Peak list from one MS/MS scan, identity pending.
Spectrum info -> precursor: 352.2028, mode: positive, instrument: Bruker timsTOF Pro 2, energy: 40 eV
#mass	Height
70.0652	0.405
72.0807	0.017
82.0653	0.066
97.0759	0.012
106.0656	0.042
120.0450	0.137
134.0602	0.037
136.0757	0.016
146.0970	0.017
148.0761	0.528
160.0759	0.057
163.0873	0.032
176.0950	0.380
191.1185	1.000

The [M+H]+ assignment implies a neutral mass of 352.2028 - 1.0073 = 351.1955 Da.
Accurate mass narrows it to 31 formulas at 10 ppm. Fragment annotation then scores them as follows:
C18H26FN3O3 -0.8 ppm, 100%
C21H25N3O2 +2.4 ppm, 100%
C16H26ClN7 +4.8 ppm, 99%
C14H22FN9O +6.8 ppm, 100%
C18H29N3O2S -7.2 ppm, 100%
Tied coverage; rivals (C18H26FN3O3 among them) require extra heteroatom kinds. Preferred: C21H25N3O2, +2.4 ppm, RDBE 11.
Reading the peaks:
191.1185 C11H15N2O+, loss of C10H11NO
176.0950 C10H12N2O+, loss of C11H14NO
160.0759 C10H10NO+, loss of C11H16N2O
148.0761 C9H10NO+, loss of C12H16N2O
120.0450 C7H6NO+, loss of C14H20N2O
82.0653 C5H8N+, loss of C16H18N2O2
70.0652 C4H8N+, loss of C17H18N2O2
Note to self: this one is O=C(CN1CCN(c2ccccc2O)CC1)N1CCCc2ccccc21, C21H25N3O2.
